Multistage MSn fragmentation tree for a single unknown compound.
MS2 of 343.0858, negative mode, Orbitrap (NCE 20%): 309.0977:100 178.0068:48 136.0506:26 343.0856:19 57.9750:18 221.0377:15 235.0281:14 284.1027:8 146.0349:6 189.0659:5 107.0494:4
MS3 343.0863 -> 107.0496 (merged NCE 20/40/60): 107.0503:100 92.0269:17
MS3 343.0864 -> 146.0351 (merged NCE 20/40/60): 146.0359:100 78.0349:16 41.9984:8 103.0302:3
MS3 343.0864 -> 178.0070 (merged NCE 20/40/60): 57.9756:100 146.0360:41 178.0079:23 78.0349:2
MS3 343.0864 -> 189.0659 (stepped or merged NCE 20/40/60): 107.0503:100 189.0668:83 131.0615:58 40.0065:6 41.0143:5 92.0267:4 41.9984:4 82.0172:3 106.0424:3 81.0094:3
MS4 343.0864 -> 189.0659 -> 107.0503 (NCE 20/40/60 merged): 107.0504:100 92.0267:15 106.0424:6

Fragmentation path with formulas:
C16H15N4O3S- -(C9H8N4O2S)-> C7H7O-
C16H15N4O3S- -(C9H11NO2)-> C7H4N3OS-
Question: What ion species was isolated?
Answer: [M-H]-
Question: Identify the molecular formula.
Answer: C16H16N4O3S
Question: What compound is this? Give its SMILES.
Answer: S=C(NNC(=O)c1ccncc1)NC(=O)COc1cccc(C)c1
